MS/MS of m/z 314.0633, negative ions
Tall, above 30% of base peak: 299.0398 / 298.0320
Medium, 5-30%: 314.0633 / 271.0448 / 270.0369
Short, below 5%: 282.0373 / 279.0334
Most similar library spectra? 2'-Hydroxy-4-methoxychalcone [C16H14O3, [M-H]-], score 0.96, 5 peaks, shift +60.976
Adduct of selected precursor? [M-H]-
Calculate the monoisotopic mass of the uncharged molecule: 315.0707
Formula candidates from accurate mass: C17H11F2NO3 (-0.4 ppm), C13H10FN7S (+1.1 ppm), C12H20ClF2NS2 (+3.8 ppm), C20H13NOS (-3.8 ppm); 31 CHNOPSFCl formulas within 5 ppm
Identify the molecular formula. C17H11F2NO3
Annotation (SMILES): COc1ccc(C(=O)c2c[nH]c3cc(F)c(F)cc3c2=O)cc1
What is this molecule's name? 6,7-difluoro-3-(4-methoxybenzoyl)-1,4-dihydroquinolin-4-one
Which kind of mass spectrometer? Orbitrap ID-X
Energy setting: 45% (normalized)
